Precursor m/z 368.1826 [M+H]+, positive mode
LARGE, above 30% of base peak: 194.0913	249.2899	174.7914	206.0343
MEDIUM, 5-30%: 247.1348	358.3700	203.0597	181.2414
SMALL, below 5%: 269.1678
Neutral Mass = 367.1757
Formula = C18H21N7O2
Precursor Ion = C18H22N7O2+
Smiles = Cc1noc(C2CCN(C(=O)C(C)n3nnc(-c4ccccc4)n3)CC2)n1
Name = 1-[4-(3-methyl-1,2,4-oxadiazol-5-yl)piperidin-1-yl]-2-(5-phenyl-2H-1,2,3,4-tetrazol-2-yl)propan-1-one
Instrument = Bruker timsTOF Pro 2
Collision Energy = 20/40/60 eV combined
Ccs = 214.2
